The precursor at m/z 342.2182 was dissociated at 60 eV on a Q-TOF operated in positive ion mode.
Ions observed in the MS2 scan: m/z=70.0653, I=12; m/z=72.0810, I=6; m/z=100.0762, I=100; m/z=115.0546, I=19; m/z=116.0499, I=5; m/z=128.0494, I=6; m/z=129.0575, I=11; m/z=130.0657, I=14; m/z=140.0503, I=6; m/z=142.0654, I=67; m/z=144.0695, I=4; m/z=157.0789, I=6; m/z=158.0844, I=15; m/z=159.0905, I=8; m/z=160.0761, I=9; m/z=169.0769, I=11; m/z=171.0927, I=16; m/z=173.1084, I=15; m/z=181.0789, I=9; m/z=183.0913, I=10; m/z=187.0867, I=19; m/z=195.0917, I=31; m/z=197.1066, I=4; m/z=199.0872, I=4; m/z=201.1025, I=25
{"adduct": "[M+H]+", "neutral_mass": "341.2103", "formula": "C20H27N3O2", "precursor_ion": "C20H28N3O2+", "smiles": "OCc1cc2ccccc2nc1N1CCCC(CN2CCOCC2)C1", "name": "(2-{3-[(morpholin-4-yl)methyl]piperidin-1-yl}quinolin-3-yl)methanol"}
